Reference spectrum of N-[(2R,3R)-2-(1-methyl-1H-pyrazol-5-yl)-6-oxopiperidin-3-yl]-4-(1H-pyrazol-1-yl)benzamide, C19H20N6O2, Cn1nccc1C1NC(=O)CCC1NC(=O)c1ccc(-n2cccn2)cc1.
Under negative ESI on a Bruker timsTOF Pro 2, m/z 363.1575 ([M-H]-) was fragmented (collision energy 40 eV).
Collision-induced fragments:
DOMINANT: 143.0615 [C9H7N2-], 226.0993 [C13H12N3O-], 176.0832 [C9H10N3O-]
INTERMEDIATE: 208.0882 [C13H10N3-], 186.0675 [C10H8N3O-], 199.0876 [C12H11N2O-], 363.1583 [C19H19N6O2-]
MINOR: 281.1039 [C15H13N4O2-], 168.0564 [C10H6N3-], 141.0454 [C9H5N2-], 116.0497 [C8H6N-]
CCS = 193.3
